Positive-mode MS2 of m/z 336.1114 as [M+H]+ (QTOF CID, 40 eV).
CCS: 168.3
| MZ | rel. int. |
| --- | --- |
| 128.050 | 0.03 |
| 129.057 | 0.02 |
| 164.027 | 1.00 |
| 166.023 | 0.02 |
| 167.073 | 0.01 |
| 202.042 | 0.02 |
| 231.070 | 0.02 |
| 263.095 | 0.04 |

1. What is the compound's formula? C16H18ClN3O3
2. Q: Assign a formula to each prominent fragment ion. 263.095 C14H16ClN2O+; 164.027 C9H7ClN+; 128.050 C9H6N+
3. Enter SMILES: COC1CC(C(N)=O)N(C(=O)Cn2ccc3ccc(Cl)cc32)C1
